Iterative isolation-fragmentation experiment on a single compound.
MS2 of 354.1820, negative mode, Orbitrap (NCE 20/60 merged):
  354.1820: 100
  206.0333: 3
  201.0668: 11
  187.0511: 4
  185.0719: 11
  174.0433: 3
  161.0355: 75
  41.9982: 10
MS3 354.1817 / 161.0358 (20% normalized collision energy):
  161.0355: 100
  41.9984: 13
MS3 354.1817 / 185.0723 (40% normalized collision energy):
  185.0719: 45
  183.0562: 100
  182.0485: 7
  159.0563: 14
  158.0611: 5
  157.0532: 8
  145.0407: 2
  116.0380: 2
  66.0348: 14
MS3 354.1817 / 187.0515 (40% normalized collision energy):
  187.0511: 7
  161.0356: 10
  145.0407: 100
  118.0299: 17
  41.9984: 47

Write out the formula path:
C20H24N3O3-, minus C12H19NO gives C8H5N2O2-
C20H24N3O3-, minus C9H15NO2 gives C11H9N2O-
C20H24N3O3-, minus C10H17NO gives C10H7N2O2-
- Name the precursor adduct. [M-H]-
- Elemental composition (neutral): C20H25N3O3
- Which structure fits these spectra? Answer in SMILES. c1ccc2c(=O)n(CCCC(=O)NCCC3=CCCCC3)c(=O)[nH]c2c1
